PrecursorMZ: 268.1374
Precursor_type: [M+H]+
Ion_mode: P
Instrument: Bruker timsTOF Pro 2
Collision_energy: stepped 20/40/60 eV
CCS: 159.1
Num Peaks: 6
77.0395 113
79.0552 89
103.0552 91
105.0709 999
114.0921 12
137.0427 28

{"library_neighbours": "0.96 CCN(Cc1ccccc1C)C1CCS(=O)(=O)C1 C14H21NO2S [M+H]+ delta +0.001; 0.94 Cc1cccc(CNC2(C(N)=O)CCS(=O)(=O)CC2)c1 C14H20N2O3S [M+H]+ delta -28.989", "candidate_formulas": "C11H22FNO3S (-1.2 ppm), C12H15F2N5 (+2.1 ppm), C14H21NO2S (+3.1 ppm), C10H21NO7 (-6.3 ppm), C9H22ClN5S (+6.3 ppm); 11 CHNOPSFCl formulas within 10 ppm", "formula": "C14H21NO2S", "fragments": "105.0709 C8H9+; 103.0552 C8H7+; 77.0395 C6H5+", "smiles": "O=S(Cc1cccc(C)c1)C(C)C(=O)NCCC", "name": "2-[(3-methylphenyl)methanesulfinyl]-N-propylpropanamide"}
